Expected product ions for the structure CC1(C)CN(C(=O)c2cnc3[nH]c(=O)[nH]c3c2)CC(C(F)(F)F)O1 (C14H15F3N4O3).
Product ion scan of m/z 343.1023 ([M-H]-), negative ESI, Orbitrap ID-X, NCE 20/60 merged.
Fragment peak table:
| m/z | rel. int. | ion |
|---|---|---|
| 41.998 | 43 | CNO- |
| 68.995 | 180 | CF3- |
| 133.028 | 280 | C6H4F3- |
| 134.035 | 159 | C6H4N3O- |
| 161.022 | 43 |  |
| 189.041 | 152 | C8H5N4O2- |
| 218.044 | 96 |  |
| 245.104 | 36 | C12H13N4O2- |
| 273.099 | 61 | C13H13N4O3- |
| 343.102 | 999 | C14H14F3N4O3- |
